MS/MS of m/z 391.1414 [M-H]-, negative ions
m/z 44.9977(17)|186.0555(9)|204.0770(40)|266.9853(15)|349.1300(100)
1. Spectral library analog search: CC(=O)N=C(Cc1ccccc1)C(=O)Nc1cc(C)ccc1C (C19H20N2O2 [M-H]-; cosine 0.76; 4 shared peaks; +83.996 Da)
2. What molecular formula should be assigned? C21H20N4O4
3. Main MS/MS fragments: 349.1300 C19H17N4O3-; 204.0770 C10H10N3O2-
4. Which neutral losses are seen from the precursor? C2H2O (ketene) to 349.1300
5. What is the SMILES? COc1ccccc1NC(=O)Cc1noc(C2Cc3ccccc3N2C(C)=O)n1
6. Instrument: Orbitrap ID-X
7. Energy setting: NCE 30
